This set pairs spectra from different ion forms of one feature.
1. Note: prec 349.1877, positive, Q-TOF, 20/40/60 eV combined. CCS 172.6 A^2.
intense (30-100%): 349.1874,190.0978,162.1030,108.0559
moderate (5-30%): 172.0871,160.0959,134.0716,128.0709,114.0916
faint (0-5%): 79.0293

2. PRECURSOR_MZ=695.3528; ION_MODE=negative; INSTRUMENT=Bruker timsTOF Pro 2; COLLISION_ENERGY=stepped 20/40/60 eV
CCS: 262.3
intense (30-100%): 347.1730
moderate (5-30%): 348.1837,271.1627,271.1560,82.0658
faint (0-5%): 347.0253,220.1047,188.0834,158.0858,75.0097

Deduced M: 348.1804 from 349.1877 as [M+H]+, 348.1800 from 695.3528 as [2M-H]-.
1. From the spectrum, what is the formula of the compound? C17H24N4O4
2. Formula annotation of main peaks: from the [M+H]+ precursor, 190.0978 C10H12N3O+, 162.1030 C9H12N3+, 160.0959 C7H14NO3+, 134.0716 C7H8N3+, 108.0559 C5H6N3+
3. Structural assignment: C1(C(=O)N2CCCC2(COC)C(=O)O)CCN(c2cnccn2)CC1
